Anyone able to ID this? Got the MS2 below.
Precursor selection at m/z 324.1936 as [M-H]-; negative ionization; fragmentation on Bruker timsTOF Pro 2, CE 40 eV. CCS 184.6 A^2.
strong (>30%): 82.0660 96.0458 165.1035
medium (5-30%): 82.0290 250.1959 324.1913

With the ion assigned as [M-H]-, the free molecule has mass 324.1936 + 1.0073 = 325.2009.
Elemental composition C16H27N3O4 (+2.2 ppm, RDBE 5), picked from 22 formulas within 10 ppm.
The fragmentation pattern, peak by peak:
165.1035 C9H13N2O-, loss of C7H13NO3
96.0458 C5H6NO-, loss of C11H20N2O3
82.0660 C5H8N-, loss of C11H18N2O4
82.0290 C4H4NO-, loss of C12H22N2O3
For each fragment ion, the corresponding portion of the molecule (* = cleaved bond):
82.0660 *N1CCCCC1
ID: C1COCC1(C(=O)O)N1CCN(CC(=O)N2CCCCC2)CC1  FORMULA: C16H27N3O4
The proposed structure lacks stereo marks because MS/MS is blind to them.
